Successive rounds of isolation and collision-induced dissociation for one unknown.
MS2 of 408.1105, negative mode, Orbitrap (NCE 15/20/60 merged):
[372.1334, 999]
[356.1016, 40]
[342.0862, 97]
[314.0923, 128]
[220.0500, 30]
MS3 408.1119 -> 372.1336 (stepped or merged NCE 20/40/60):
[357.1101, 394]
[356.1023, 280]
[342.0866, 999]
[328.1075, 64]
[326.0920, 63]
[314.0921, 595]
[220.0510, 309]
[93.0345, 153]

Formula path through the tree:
C22H19ClN3O3- -(ClH)-> C22H18N3O3-
1. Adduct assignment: [M+Cl]-
2. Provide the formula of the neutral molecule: C22H19N3O3
3. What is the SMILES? COc1cc2ncnc(Nc3ccc(Oc4ccccc4)cc3)c2cc1OC
